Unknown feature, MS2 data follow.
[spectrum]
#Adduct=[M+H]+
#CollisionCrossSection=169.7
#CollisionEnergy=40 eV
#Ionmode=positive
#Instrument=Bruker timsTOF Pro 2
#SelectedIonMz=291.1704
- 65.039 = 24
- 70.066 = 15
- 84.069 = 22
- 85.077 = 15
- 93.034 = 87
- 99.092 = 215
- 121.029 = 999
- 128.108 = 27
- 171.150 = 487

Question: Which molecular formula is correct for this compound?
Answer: C16H22N2O3
Question: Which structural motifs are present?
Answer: amide; phenol; tertiary amine; benzene ring; piperazine
Question: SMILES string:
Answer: O=C(c1ccccc1O)N1CCN(CC2CCOC2)CC1
